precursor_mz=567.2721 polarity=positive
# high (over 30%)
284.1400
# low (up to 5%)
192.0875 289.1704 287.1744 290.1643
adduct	[2M+H]+
formula	C16H17N3O2
fragments	284.1400 C16H18N3O2+
instrument	Bruker timsTOF Pro 2
collision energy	40 eV
ccs	222.3
